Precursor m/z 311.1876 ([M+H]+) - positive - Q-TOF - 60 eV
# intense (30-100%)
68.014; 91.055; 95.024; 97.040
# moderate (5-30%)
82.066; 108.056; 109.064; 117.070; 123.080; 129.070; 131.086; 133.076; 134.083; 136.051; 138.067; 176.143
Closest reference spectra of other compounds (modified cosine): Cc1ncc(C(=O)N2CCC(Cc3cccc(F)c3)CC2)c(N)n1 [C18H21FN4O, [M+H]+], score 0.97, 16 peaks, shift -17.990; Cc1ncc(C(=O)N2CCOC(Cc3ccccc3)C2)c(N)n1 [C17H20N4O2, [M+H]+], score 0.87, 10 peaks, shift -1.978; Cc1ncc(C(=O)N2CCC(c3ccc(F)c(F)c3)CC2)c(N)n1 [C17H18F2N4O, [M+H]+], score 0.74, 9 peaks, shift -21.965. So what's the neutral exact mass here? 310.1794. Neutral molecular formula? C18H22N4O. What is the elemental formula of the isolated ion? C18H23N4O+. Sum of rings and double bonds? 10. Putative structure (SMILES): Cc1ncc(C(=O)N2CCC(Cc3ccccc3)CC2)c(N)n1.
